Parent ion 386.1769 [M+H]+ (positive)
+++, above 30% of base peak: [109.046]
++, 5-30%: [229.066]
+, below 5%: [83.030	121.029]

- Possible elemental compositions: C14H26ClF2N5O3 (+1.0 ppm), C22H24FNO4 (+1.8 ppm), C15H32NO6PS (+2.2 ppm); 78 CHNOPSFCl formulas within 10 ppm
- Molecular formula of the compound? C22H24FNO4
- MS2 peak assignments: 229.066 C14H10FO2+; 109.046 C7H6F+
- Functional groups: ester; amide; benzene ring; aryl fluoride
- Which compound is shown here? 1-(cyclopentylcarbamoyl)ethyl 2-[(4-fluorophenyl)methoxy]benzoate
- Deduced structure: CC(OC(=O)c1ccccc1OCc1ccc(F)cc1)C(=O)NC1CCCC1
- Instrument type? Bruker timsTOF Pro 2
- Collision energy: 40 eV
- Collision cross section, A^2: 193.5
